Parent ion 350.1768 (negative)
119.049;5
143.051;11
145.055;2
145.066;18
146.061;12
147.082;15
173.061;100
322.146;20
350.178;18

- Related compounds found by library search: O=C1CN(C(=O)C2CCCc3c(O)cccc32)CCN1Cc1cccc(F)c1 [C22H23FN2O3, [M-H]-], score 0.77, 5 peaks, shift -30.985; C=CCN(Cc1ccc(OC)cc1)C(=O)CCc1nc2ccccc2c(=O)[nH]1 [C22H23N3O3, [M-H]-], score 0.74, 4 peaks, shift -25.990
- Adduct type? [M-H]-
- what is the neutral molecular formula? C22H25NO3
- Which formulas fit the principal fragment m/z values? 322.146 C20H20NO3-; 173.061 C11H9O2-; 147.082 C10H11O-; 146.061 C9H8NO-; 145.066 C10H9O-
- Tentative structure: CCOc1ccc2c(c1)CN(C(=O)C1CCCc3c(O)cccc31)CC2
- MS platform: Bruker timsTOF Pro 2
- Which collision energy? 40 eV
- CCS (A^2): 181.7
